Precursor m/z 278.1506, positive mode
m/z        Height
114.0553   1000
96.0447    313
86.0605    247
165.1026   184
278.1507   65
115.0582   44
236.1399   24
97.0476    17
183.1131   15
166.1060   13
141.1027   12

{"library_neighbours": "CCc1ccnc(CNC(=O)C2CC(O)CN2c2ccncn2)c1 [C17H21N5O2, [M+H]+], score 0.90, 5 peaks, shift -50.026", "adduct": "[M+H]+", "candidate_formulas": "C14H19N3O3 (+2.5 ppm), C9H19F4N3O2 (+7.2 ppm), C14H19F4N (-7.4 ppm), C14H22ClF2N (+8.8 ppm); 12 CHNOPSFCl formulas within 10 ppm", "formula": "C14H19N3O3", "name": "N-methyl-N-{2-oxo-2-[(3R)-3-(pyridin-4-yloxy)pyrrolidin-1-yl]ethyl}acetamide", "smiles": "CC(=O)N(C)CC(=O)N1CCC(Oc2ccncc2)C1", "instrument": "Bruker timsTOF Pro 2", "collision_energy": "20 eV"}
